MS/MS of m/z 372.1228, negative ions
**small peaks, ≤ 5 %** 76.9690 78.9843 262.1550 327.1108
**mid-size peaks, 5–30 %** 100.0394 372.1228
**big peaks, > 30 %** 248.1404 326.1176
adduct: [M+HCOO]-
formula: C14H21N3O4S
groups: aniline nitrogen; sulfonamide; urea; benzene ring
smiles: CN(c1cccc(CNC(=O)NC2(C)COC2)c1)S(C)(=O)=O
name: 1-{[3-(N-methylmethanesulfonamido)phenyl]methyl}-3-(3-methyloxetan-3-yl)urea
instrument: Bruker timsTOF Pro 2
collision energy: 20 eV
ccs: 195.2
